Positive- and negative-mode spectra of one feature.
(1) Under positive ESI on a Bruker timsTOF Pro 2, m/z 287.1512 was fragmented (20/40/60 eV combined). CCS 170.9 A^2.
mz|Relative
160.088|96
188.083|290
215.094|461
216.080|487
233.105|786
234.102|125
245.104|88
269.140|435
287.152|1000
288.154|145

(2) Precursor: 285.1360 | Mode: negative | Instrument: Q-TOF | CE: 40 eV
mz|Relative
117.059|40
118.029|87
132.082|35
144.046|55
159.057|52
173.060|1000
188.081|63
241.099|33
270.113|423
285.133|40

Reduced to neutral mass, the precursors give 286.1439 from 287.1512 as [M+H]+; 286.1433 from 285.1360 as [M-H]-.
Question: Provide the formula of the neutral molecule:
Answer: C15H18N4O2
Question: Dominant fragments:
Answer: from the [M-H]- precursor, 270.113 C14H14N4O2-, 188.081 C10H10N3O-, 159.057 C9H7N2O-
Question: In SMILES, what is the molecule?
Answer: Cn1[nH]c(=O)c2c(C(=O)NCC3CC3)cc(C3CC3)nc21
